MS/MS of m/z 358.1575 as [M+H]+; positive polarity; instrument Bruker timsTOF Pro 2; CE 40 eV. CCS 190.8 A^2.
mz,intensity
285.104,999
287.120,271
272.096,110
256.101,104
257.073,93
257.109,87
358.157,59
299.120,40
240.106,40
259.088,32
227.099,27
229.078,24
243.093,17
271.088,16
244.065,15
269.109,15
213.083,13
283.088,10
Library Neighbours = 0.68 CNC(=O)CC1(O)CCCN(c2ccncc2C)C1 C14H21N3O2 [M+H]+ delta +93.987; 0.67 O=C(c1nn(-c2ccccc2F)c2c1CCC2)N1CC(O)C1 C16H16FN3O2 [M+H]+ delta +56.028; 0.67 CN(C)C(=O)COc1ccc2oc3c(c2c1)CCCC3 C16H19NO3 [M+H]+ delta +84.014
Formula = C19H20FN3O3
Fragments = 287.120 C16H16FN2O2+, 285.104 C16H14FN2O2+, 272.096 C15H13FN2O2+
Groups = amide, methoxy, benzene ring, imidazole, aryl fluoride
Name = 2-[4-(1-ethyl-5-fluoro-1H-1,3-benzodiazol-2-yl)-2-methoxyphenoxy]-N-methylacetamide
Smiles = CCn1c(-c2ccc(OCC(=O)NC)c(OC)c2)nc2cc(F)ccc21
